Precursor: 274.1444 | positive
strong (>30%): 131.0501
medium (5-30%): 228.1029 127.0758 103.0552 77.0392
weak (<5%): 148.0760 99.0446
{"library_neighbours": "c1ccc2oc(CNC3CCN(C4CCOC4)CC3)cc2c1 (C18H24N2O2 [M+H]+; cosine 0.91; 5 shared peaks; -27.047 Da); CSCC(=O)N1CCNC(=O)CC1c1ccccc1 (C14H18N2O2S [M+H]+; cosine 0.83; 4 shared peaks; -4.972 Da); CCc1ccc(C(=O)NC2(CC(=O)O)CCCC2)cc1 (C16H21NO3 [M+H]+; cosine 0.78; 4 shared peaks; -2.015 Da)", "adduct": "[M+H]+", "neutral_mass": "273.1365", "candidate_formulas": "C9H19N7OS (-0.2 ppm), C16H19NO3 (+2.3 ppm), C11H20ClN5O (+5.4 ppm); 13 CHNOPSFCl formulas within 10 ppm", "formula": "C16H19NO3", "neutral_losses": "C2H6O (ethanol) to 228.1029", "groups": "amide; benzene ring; furan", "smiles": "C1(C(=O)NCc2coc3ccccc23)CC(OCC)C1", "instrument": "Bruker timsTOF Pro 2", "collision_energy": "20/40/60 eV combined"}
